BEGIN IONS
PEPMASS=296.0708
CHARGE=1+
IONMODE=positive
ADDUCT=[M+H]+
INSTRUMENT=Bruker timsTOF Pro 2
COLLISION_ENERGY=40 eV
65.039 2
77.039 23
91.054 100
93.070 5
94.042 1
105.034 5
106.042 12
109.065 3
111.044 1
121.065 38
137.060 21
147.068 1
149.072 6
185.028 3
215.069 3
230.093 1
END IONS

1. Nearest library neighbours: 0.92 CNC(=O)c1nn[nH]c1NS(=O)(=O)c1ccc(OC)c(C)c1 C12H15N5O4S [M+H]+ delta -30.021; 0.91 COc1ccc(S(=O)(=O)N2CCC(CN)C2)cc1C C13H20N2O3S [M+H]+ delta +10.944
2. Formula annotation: C12H13N3O4S
3. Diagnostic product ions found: 77.039 = phenyl
4. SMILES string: COc1ccc(S(=O)(=O)Nc2ccc(O)nn2)cc1C
